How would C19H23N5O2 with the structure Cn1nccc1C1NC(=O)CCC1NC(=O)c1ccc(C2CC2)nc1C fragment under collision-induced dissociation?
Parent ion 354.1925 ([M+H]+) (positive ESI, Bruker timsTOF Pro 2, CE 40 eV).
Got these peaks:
> 30 %	132.081 / 160.076
5–30 %	105.070 / 117.058 / 177.103 / 178.097
≤ 5 %	115.054 / 130.065 / 131.073 / 136.088
